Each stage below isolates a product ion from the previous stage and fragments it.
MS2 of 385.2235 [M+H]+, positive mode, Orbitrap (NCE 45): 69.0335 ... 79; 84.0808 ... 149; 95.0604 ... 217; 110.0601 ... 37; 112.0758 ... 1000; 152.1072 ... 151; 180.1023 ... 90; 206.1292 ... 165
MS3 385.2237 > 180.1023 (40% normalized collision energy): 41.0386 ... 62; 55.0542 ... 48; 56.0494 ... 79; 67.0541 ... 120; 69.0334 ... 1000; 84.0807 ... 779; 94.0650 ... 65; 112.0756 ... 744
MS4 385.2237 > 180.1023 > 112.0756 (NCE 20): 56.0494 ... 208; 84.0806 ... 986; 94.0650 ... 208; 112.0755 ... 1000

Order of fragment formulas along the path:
C21H29N4O3+ -(C11H15N3O)-> C10H14NO2+ -(C4H4O)-> C6H10NO+
FORMULA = C21H28N4O3
SMILES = O=C(Nc1ccccn1)C1CCN(C(=O)C2CCN(C(=O)C3CC3)CC2)CC1
